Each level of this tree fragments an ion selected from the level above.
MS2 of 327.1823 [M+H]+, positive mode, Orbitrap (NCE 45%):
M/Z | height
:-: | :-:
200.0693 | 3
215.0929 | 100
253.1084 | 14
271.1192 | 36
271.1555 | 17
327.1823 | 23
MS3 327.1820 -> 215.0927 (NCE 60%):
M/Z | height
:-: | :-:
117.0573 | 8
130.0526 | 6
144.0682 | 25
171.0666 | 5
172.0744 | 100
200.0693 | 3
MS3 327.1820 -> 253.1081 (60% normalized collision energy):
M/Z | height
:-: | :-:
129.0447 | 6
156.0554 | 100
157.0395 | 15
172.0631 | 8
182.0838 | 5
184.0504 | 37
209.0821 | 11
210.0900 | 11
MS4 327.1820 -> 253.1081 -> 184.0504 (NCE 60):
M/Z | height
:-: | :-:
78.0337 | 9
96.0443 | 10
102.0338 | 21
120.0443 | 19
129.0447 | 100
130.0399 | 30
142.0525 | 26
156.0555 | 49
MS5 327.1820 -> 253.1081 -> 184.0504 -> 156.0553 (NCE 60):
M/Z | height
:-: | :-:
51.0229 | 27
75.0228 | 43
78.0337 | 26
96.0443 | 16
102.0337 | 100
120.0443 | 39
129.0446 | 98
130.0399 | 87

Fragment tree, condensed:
C18H23N4O2+ -(C7H12O)-> C11H11N4O+
C18H23N4O2+ -(C4H10O)-> C14H13N4O+
Q: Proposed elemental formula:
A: C18H22N4O2
Q: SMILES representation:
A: CCC(=O)Nc1nn(CC(C)C)c2nc3ccc(OC)cc3cc12
